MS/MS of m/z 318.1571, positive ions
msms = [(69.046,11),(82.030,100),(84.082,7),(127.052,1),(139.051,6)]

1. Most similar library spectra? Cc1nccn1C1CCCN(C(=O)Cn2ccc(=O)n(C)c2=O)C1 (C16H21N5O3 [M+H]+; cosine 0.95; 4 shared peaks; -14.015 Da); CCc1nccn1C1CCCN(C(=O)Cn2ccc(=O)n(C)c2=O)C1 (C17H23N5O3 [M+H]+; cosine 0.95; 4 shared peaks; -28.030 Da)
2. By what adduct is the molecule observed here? [M+H]+
3. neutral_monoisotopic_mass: 317.1488
4. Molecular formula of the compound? C15H19N5O3
5. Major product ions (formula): 139.051 C6H7N2O2+; 84.082 C5H10N+; 82.030 C4H4NO+; 69.046 C3H5N2+
6. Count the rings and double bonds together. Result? 9
7. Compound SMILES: Cn1c(=O)ccn(CC(=O)NC2CCCC2n2ccnc2)c1=O
8. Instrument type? Bruker timsTOF Pro 2
9. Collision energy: 60 eV
10. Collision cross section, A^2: 169.8
